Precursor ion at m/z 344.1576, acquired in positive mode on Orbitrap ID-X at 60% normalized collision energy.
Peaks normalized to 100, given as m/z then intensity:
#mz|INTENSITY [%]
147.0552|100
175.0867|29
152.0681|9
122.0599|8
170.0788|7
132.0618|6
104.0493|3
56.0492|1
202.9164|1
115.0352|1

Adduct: [M+H]+
Neutral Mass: 343.1508
Precursor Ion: C16H21F3N3O2+
Fragments: 175.0867 C10H11N2O+; 170.0788 C6H11F3NO+; 152.0681 C6H9F3N+; 147.0552 C8H7N2O+; 132.0618 C6H8F2N+
Formula: C16H20F3N3O2
Rdbe: 7
Groups: alcohol; urea; pyridine; piperidine; trifluoromethyl
Smiles: O=C(Nc1ccc(C2CCC2)cn1)N1CCC(O)(C(F)(F)F)CC1
